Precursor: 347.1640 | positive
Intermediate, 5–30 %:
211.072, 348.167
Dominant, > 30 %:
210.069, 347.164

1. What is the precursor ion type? [M+H]+
2. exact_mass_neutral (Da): 346.1560
3. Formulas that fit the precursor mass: C15H26N2O5S (+1.4 ppm), C18H23ClN4O (+2.0 ppm), C13H23FN6O2S (-5.8 ppm), C11H28ClN4O4P (+8.8 ppm), C18H28ClFOS (+9.8 ppm); 65 CHNOPSFCl formulas within 10 ppm
4. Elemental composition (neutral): C18H23ClN4O
5. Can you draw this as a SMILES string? Cn1c(CN2CCC(Oc3ccccc3Cl)C2)nnc1C1CCC1
6. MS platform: Bruker timsTOF Pro 2
7. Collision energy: 20 eV
8. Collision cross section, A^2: 182.5
